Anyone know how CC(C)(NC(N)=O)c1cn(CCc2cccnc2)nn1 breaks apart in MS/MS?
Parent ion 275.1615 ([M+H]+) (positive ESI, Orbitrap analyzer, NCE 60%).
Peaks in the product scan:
- big peaks (> 30 %): 106.0646
- mid-size peaks (5–30 %): 79.0538 / 93.0568 / 94.0647 / 96.0439
- small peaks (≤ 5 %): 79.0412 / 80.0491 / 92.0490 / 95.0487 / 107.0724
